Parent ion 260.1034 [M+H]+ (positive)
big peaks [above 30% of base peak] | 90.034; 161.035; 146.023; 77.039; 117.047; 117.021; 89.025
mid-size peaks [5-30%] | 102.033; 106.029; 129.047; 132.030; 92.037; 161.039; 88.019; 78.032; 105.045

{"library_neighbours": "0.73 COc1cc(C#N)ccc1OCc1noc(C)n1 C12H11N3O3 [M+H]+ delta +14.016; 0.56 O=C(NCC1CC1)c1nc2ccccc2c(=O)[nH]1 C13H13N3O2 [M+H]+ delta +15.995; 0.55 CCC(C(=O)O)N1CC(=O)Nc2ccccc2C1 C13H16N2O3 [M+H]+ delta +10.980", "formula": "C13H13N3O3", "precursor_ion": "C13H14N3O3+", "fragments": "146.023 C8H4NO2+; 117.021 C7H3NO+; 102.033 C7H4N+; 90.034 C6H4N+; 77.039 C6H5+", "diagnostic_ions": "77.039 = phenyl", "groups": "methoxy; nitrile; benzene ring", "smiles": "CCc1nc(COc2ccc(C#N)cc2OC)no1", "instrument": "Bruker timsTOF Pro 2", "collision_energy": "60 eV", "ccs": "160.9"}
